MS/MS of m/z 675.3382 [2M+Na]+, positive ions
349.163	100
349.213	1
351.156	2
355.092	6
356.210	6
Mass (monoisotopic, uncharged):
326.1743
Deduce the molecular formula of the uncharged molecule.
C18H22N4O2
Label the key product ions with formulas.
349.163 C18H22N4NaO2+
MS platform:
Bruker timsTOF Pro 2
CE:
20 eV
CCS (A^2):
250.5
